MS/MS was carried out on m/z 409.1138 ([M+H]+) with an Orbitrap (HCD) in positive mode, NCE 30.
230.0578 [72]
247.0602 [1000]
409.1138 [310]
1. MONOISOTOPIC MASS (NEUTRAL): 408.1056
2. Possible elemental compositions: C12H20N6O8S (+0.5 ppm), C10H22F2N6O5S2 (+1.0 ppm), C19H20O10 (+2.1 ppm); 103 CHNOPSFCl formulas within 5 ppm
3. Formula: C19H20O10
4. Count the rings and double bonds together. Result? 10
5. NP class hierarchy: Polyketides; Chromanes
6. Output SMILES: COc1c2ccoc2cc2oc(COC3OC(CO)C(O)C(O)C3O)cc(=O)c12
7. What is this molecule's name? Khelloside
8. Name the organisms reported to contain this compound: Ammi visnaga
